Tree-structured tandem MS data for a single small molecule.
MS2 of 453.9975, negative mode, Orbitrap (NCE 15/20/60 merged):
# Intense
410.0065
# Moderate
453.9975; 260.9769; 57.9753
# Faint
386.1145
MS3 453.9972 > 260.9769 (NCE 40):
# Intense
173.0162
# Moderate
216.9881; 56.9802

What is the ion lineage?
C22H13ClNO4S2- -(C9H7NO2S)-> C13H6ClO2S-
1. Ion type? [M-H]-
2. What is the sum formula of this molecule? C22H14ClNO4S2
3. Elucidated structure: O=C(O)c1cc(-c2ccc(C=C3SC(=S)N(Cc4ccccc4)C3=O)o2)ccc1Cl
4. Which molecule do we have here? 4E2RCat
